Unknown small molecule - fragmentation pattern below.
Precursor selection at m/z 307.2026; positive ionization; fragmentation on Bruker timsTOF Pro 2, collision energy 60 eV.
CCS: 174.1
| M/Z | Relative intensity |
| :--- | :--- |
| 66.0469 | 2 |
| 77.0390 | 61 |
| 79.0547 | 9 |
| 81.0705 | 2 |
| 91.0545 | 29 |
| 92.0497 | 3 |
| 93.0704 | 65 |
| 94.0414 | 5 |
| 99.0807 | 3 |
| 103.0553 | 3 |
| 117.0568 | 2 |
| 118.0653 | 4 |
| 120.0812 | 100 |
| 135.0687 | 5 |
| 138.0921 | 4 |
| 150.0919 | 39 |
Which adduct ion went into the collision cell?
[M+H]+
Which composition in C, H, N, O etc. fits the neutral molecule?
C17H26N2O3
Please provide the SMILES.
COc1c(C)cnc(CN(C)C(=O)C2CCCOC2C)c1C
